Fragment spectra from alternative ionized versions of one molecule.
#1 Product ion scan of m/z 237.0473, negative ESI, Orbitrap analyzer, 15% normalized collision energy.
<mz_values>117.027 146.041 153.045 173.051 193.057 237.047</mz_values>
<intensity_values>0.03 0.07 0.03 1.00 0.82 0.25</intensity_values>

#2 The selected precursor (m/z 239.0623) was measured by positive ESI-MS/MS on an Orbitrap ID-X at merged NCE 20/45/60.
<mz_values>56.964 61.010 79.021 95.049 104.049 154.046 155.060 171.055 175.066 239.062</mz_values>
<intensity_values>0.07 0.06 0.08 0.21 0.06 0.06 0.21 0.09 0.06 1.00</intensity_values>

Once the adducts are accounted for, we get 238.0546 from 237.0473 as [M-H]-; 238.0550 from 239.0623 as [M+H]+.
Formula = C11H8F2N2O2
Fragments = from the [M-H]- precursor, 193.057 C10H7F2N2-, 173.051 C10H6FN2-
Smiles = O=C(O)c1cnn(-c2ccccc2)c1C(F)F
